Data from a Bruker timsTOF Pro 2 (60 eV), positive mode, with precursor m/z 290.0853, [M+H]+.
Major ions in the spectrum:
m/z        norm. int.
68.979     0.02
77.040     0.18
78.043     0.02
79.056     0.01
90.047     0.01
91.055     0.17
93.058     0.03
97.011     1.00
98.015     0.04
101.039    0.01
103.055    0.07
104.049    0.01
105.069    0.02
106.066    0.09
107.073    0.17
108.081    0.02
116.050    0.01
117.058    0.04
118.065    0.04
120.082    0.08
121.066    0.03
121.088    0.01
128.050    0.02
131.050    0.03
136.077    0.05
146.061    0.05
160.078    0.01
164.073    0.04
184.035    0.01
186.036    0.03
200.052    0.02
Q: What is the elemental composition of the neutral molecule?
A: C15H15NO3S
Q: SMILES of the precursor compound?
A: Cc1cc(C)c(C(=O)O)cc1NC(=O)Cc1ccsc1
Q: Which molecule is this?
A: 2,4-dimethyl-5-[2-(thiophen-3-yl)acetamido]benzoic acid
